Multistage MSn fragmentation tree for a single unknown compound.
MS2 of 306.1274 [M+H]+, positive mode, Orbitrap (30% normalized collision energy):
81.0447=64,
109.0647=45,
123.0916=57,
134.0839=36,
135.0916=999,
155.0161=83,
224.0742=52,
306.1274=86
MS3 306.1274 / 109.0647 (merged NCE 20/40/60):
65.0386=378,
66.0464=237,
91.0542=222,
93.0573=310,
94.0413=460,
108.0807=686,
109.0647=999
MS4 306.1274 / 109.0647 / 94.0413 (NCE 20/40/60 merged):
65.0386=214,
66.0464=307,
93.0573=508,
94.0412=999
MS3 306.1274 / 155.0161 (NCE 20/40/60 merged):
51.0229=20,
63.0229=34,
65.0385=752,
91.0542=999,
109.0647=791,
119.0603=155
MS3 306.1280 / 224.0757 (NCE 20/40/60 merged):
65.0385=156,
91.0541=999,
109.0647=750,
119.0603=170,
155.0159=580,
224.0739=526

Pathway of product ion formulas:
C15H20N3O2S+, minus C8H13N3 gives C7H7O2S+
C15H20N3O2S+, minus C4H6N2 gives C11H14NO2S+
Which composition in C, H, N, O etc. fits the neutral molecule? C15H19N3O2S
Translate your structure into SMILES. C1CCC(c2ccn[nH]2)N(S(=O)(=O)c2cccc(C)c2)C1
